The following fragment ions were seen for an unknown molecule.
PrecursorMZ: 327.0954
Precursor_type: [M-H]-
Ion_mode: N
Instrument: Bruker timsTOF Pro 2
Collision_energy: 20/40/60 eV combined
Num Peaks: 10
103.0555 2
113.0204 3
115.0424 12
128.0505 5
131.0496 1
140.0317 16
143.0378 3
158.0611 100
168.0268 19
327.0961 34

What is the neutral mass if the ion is [M-H]-? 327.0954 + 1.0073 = 328.1027 Da.
Formula: C18H14F2N2O2, +1.0 ppm, RDBE 12 (one of 74 candidates at 10 ppm).
Identify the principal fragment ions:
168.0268 C8H4F2NO-, loss of C10H9NO
158.0611 C10H8NO-, loss of C8H5F2NO
143.0378 C9H5NO-, loss of C9H8F2NO
140.0317 C7H4F2N-, loss of C11H9NO2
128.0505 C9H6N-, loss of C9H7F2NO2
115.0424 C8H5N-, loss of C10H8F2NO2
113.0204 C6H3F2-, loss of C12H10N2O2
So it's Cn1c(C(=O)NCc2ccc(F)c(F)c2)cc2ccccc2c1=O, which fits C18H14F2N2O2.
